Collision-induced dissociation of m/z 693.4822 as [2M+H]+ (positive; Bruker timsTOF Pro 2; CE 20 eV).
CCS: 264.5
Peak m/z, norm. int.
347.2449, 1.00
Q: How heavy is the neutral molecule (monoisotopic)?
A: 346.2369
Q: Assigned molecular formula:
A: C19H30N4O2
Q: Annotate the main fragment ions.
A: 347.2449 C19H31N4O2+
